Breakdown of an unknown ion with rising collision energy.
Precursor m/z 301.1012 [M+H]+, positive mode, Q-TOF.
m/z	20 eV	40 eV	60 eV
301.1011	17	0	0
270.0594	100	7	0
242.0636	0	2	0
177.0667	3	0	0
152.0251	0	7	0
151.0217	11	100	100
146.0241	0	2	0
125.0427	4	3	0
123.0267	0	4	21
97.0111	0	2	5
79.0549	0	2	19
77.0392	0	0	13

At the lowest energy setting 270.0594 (C15H12NO2S+) is the base peak; at the highest, 151.0217 (C8H7OS+) is.
Question: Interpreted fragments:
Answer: 270.0594 C15H12NO2S+, 151.0217 C8H7OS+, 123.0267 C7H7S+, 79.0549 C6H7+, 77.0392 C6H5+
Question: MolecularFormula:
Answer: C16H16N2O2S
Question: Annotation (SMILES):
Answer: C(=O)(Nc1cccc(C(=O)NC)c1)c1cc2c(s1)CCC2
Question: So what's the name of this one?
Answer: N-[3-(methylcarbamoyl)phenyl]-4H,5H,6H-cyclopenta[b]thiophene-2-carboxamide
